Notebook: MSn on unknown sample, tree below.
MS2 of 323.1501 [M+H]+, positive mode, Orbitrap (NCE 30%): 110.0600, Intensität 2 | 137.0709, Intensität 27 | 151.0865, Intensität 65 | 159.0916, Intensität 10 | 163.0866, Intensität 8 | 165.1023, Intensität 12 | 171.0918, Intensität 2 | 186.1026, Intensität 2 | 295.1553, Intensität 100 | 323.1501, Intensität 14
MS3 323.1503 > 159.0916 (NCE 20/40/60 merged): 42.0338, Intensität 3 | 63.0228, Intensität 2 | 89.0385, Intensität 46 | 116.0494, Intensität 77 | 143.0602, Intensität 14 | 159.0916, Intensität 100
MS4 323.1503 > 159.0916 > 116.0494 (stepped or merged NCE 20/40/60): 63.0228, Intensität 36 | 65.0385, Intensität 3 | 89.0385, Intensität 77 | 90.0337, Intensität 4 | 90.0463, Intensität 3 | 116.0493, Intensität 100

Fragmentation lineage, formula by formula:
C18H19N4O2+ -(C8H8N2O2)-> C10H11N2+ -(C2H5N)-> C8H6N+
Q: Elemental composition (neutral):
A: C18H18N4O2
Q: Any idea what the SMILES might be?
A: COc1cc(N2CCN(Cc3cccc(C#N)c3)CC2=O)ccn1
